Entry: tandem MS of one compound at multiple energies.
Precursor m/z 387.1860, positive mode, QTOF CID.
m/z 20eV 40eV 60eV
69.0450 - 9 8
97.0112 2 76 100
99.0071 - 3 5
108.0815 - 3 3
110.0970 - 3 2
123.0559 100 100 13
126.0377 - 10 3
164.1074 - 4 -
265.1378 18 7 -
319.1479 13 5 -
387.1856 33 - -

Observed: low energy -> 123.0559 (C6H7N2O+) base peak; high energy -> 97.0112 (C5H5S+) base peak.
Q: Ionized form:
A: [M+H]+
Q: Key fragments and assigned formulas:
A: 319.1479 C17H23N2O2S+; 265.1378 C14H21N2OS+; 126.0377 C6H8NS+; 123.0559 C6H7N2O+; 97.0112 C5H5S+
Q: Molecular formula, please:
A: C20H26N4O2S
Q: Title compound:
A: N-{6-[3-(1H-pyrazol-1-yl)propanoyl]-6-azaspiro[2.5]octan-1-yl}-N-[(thiophen-3-yl)methyl]acetamide
Q: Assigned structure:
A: CC(=O)N(Cc1ccsc1)C1CC12CCN(C(=O)CCn1cccn1)CC2
